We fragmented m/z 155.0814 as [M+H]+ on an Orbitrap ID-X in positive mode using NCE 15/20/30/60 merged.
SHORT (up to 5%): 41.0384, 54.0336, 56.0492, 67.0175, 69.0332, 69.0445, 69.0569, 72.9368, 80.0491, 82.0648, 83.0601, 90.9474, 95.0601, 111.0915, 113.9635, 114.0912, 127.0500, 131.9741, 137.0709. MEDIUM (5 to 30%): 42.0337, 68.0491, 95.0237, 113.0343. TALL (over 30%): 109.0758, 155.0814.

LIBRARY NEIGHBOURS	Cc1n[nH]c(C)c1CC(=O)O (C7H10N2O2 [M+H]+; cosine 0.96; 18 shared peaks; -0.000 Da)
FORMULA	C7H10N2O2
FRAGMENTS	109.0758 C6H9N2+, 95.0237 C4H3N2O+, 83.0601 C4H7N2+
NEUTRAL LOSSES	CH2O2 (formic acid (or H2O + CO)) to 109.0758
SMILES	c1c(CC(=O)O)c(C)nn1C
NAME	(1,3-dimethyl-1H-pyrazol-4-yl)acetic acid
